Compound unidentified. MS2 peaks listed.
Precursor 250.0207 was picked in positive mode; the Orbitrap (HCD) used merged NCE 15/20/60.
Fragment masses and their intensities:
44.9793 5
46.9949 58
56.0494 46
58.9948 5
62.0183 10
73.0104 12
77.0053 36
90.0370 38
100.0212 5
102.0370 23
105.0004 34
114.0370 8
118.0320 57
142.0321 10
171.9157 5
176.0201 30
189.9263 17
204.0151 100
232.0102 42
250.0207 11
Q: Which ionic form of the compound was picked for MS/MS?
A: [M+H]+
Q: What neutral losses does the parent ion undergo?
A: H2O (water) to 232.0102; CH2O2 (formic acid (or H2O + CO)) to 204.0151
Q: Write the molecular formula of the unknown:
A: C8H11NO4S2
Q: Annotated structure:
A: O=C(O)CSCC(=O)NC1CCSC1=O
Q: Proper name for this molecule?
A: Erdosteine
